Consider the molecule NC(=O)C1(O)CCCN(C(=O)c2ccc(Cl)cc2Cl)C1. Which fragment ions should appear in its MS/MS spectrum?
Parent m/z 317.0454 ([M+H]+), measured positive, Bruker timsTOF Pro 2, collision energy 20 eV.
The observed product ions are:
84.0809 4 C5H10N+
110.0607 3 C6H8NO+
127.0872 13 C6H11N2O+
172.9559 100 C7H3Cl2O+
272.0248 62 C12H12Cl2NO2+
299.0350 4 C13H13Cl2N2O2+
317.0462 46 C13H15Cl2N2O3+
